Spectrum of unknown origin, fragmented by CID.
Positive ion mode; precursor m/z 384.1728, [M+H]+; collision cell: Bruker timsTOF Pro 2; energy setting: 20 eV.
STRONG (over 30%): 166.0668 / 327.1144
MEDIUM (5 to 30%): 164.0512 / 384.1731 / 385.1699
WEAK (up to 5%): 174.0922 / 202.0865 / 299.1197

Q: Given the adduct [M+H]+, what is the neutral mass? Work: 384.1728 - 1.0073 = 383.1655 Da.
Of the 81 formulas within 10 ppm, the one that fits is C21H22FN3O3 (+2.6 ppm, RDBE 12).
The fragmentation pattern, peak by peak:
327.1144 C18H16FN2O3+, loss of C3H7N
299.1197 C17H16FN2O2+, loss of C4H7NO
166.0668 C9H9FNO+, loss of C12H14N2O2
164.0512 C9H7FNO+, loss of C12H16N2O2
Each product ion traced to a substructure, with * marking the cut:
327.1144 *C(=O)c1cccc(CNC(=O)CN2CCOc3cccc(F)c32)c1
299.1197 *c1cccc(CNC(=O)CN2CCOc3cccc(F)c32)c1
166.0668 *CN1CCOc2cccc(F)c21
164.0512 *CN1CCOc2cccc(F)c21
This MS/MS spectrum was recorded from O=C(CN1CCOc2cccc(F)c21)NCc1cccc(C(=O)NC2CC2)c1, which has the formula C21H22FN3O3.
